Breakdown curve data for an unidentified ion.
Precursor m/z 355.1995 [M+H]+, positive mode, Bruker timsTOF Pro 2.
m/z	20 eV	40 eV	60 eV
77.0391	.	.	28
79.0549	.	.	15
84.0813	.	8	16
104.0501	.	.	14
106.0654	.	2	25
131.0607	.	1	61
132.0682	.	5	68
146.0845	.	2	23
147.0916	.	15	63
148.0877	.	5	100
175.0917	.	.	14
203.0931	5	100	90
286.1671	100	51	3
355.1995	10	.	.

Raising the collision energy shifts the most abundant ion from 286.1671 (C15H20N5O+) to 148.0877 (C8H10N3+).
Q: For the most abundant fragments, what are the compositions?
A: 286.1671 C15H20N5O+, 203.0931 C10H11N4O+, 148.0877 C8H10N3+, 84.0813 C5H10N+
Q: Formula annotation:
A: C17H22N8O
Q: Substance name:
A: 1',3',5'-trimethyl-5-{2-[(1H-1,2,4-triazol-1-yl)methyl]pyrrolidine-1-carbonyl}-1H,1'H-3,4'-bipyrazole
Q: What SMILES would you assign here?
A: Cc1nn(C)c(C)c1-c1cc(C(=O)N2CCCC2Cn2cncn2)[nH]n1
